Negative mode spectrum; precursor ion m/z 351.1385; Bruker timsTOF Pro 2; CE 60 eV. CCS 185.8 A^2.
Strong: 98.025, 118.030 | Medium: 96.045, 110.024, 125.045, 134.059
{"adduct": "[M-H]-", "neutral_mass": "352.1457", "candidate_formulas": "C11H23F3N2O7 (+0.1 ppm), C17H24N2O4S (+0.3 ppm), C15H26F2N2OS2 (+0.9 ppm), C13H25F4O4P (+8.9 ppm); 69 CHNOPSFCl formulas within 10 ppm", "formula": "C17H24N2O4S", "smiles": "COc1ccc(CN2CC(C(=O)NC(C)CS(C)=O)CC2=O)cc1"}
